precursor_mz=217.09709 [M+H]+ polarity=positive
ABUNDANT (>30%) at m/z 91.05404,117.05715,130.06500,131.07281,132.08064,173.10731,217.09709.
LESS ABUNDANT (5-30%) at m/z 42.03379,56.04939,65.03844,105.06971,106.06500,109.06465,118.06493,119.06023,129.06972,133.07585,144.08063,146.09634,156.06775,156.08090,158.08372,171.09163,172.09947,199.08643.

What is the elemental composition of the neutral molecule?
C12H12N2O2
What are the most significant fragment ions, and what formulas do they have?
199.08643 C12H11N2O+, 173.10731 C11H13N2+, 91.05404 C7H7+
Name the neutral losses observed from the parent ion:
H2O (water) to 199.08643; CO2 (carbon dioxide) to 173.10731
List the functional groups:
carboxylic acid; benzene ring; pyrazole
Identify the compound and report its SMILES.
Cc1cccc(-n2ncc(C(=O)O)c2C)c1
Identified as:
5-methyl-1-(3-methylphenyl)-1H-pyrazole-4-carboxylic acid
Which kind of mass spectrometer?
Orbitrap ID-X
Collision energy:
NCE 45
